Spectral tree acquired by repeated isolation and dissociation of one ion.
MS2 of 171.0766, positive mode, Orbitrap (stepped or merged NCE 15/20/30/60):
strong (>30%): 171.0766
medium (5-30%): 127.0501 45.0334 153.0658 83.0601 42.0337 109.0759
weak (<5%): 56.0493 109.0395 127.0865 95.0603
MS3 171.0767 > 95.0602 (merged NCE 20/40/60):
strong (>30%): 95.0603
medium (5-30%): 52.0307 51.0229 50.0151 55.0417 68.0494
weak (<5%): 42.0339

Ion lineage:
C7H11N2O3+ -(C2H4O3)-> C5H7N2+
{"adduct": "[M+H]+", "formula": "C7H10N2O3", "smiles": "C(O)Cn1cc(C(=O)O)c(C)n1"}
